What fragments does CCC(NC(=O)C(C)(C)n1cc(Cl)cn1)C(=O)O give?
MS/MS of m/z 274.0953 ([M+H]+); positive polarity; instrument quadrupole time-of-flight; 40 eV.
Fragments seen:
30-100%: 98.097 [C6H12N+], 103.006 [C3H4ClN2+], 143.038 [C6H8ClN2+]
5-30%: 69.034 [C4H5O+], 144.102 [C7H14NO2+]
0-5%: 75.995, 126.092 [C7H12NO+]
